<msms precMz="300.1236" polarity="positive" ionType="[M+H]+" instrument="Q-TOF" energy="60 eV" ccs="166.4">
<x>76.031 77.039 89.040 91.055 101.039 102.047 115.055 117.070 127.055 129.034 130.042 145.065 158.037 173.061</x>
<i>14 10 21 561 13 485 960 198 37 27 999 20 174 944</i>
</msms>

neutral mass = 299.1158
diagnostic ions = 91.055 = benzyl/tropylium
formula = C17H17NO4
rdbe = 10
groups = ester; amide; methoxy; benzene ring; furan; alkyne
name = methyl 2-[(5-ethyl-1-benzofuran-3-yl)formamido]pent-4-ynoate
smiles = C#CCC(NC(=O)c1coc2ccc(CC)cc12)C(=O)OC
